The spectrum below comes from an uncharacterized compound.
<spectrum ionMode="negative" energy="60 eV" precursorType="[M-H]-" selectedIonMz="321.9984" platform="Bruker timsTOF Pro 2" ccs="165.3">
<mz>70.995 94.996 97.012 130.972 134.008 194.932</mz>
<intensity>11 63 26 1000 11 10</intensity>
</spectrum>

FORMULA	C11H14ClNO4S2
SMILES	Cc1cc(S(=O)(=O)N(CCC(=O)O)C2CC2)sc1Cl
